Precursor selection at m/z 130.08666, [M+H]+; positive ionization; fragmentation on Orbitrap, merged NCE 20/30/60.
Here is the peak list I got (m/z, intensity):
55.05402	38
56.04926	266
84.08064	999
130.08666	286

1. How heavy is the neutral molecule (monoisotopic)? 129.0790
2. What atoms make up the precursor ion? C6H12NO2+
3. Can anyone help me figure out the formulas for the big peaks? 84.08064 C5H10N+; 56.04926 C3H6N+; 55.05402 C4H7+
4. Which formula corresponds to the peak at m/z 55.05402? C4H7+
5. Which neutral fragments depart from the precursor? CH2O2 (formic acid (or H2O + CO)) to 84.08064, C2H5NO2 (glycine) to 55.05402
6. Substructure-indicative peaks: 84.08064 = tetrahydropyridinium (piperidine type)
7. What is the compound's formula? C6H11NO2
8. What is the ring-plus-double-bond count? 2
9. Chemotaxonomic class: Carboxylic acids and derivatives / Amino acids, peptides, and analogues
10. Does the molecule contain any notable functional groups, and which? carboxylic acid, secondary amine, piperidine
11. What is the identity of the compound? pipecolate
12. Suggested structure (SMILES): O=C(O)C1CCCCN1
